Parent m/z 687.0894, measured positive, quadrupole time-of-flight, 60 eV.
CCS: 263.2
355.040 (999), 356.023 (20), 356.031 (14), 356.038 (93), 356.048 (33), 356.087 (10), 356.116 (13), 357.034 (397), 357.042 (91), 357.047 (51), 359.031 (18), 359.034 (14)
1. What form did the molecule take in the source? [2M+Na]+
2. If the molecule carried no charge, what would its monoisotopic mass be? 332.0499
3. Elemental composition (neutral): C15H13ClN4OS
